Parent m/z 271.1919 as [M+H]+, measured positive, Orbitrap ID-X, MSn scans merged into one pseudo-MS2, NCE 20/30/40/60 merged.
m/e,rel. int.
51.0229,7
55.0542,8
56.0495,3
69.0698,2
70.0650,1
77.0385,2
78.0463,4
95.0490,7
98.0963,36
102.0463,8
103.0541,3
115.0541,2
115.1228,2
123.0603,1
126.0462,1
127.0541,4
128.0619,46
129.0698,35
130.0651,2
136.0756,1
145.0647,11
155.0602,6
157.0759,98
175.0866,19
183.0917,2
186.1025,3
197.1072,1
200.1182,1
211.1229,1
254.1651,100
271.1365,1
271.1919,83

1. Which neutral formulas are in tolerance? C16H22N4 (+0.7 ppm), C13H23FN4O (-3.6 ppm)
2. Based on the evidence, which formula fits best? C16H22N4
3. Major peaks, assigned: 254.1651 C16H20N3+, 157.0759 C10H9N2+, 155.0602 C10H7N2+, 98.0963 C6H12N+, 78.0463 C6H6+, 55.0542 C4H7+, 51.0229 C4H3+
4. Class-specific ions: 77.0385 = phenyl
5. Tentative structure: c1ccccc1-c1cc(CN2CCC(N)CC2C)[nH]n1
